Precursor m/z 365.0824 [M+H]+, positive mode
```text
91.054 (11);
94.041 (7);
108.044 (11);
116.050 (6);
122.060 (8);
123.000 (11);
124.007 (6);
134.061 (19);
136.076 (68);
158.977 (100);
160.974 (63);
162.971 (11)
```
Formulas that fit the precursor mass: C18H18Cl2N2O2 (+1.6 ppm), C16H16N2O6S (+6.1 ppm), C11H14ClF5N4O2 (+7.1 ppm), C25H13FS (+8.0 ppm), C17H17FN2O2S2 (+9.8 ppm); 151 CHNOPSFCl formulas within 10 ppm
Which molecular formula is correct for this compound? C18H18Cl2N2O2
Fingerprint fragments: 91.054 = benzyl/tropylium
Groups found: amide; phenol; aniline nitrogen; benzene ring; piperazine; aryl chloride
What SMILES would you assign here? O=C(Cc1ccc(Cl)cc1Cl)N1CCN(c2ccc(O)cc2)CC1
Instrument: Bruker timsTOF Pro 2
Collision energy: 60 eV
Collision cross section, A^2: 183.1
